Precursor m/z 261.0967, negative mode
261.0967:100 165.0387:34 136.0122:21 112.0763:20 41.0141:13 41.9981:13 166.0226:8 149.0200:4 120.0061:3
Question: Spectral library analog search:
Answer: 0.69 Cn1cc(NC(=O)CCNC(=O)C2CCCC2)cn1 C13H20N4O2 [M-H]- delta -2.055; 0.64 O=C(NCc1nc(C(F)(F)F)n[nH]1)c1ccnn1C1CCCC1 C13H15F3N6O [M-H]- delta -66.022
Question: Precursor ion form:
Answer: [M-H]-
Question: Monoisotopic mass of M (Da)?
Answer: 262.1041
Question: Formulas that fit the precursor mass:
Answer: C8H10N10O (+0.3 ppm), C12H19FO3S (+0.3 ppm), C10H13F3N4O (-0.6 ppm); 9 CHNOPSFCl formulas within 5 ppm
Question: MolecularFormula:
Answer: C10H13F3N4O
Question: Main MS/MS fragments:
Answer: 165.0387 C4H4F3N4-, 136.0122 C3HF3N3-, 112.0763 C6H10NO-
Question: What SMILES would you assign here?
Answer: O=C(NCc1nc(C(F)(F)F)n[nH]1)C1CCCC1
Question: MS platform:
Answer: Orbitrap ID-X
Question: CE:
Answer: NCE 20/45/60 merged
